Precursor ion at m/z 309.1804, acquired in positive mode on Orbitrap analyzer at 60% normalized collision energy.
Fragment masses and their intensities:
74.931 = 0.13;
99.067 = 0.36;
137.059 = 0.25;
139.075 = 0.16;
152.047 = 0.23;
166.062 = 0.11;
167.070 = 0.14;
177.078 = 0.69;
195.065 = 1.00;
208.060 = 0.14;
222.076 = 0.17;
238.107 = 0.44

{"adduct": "[M+H]+", "formula": "C16H24N2O4", "smiles": "COc1cc(C(=O)NCCN2CCCC2)cc(OC)c1OC"}
